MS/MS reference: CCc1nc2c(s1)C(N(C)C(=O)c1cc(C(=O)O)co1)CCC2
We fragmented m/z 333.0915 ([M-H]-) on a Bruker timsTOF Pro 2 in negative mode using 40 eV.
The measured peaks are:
dominant [30-100%]:
126.0384 [C6H8NS-], 195.0962 [C10H15N2S-], 70.9961
intermediate [5-30%]:
289.1019 [C15H17N2O2S-], 124.0406 [C6H6NO2-], 96.0456 [C5H6NO-], 162.0385 [C9H8NS-], 214.0702, 204.0850, 164.0532 [C9H10NS-], 202.0697, 65.0024 [C4HO-], 259.0550 [C13H11N2O2S-]
minor [0-5%]:
255.1139, 193.0796 [C10H13N2S-], 271.0884
CCS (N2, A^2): 193.6
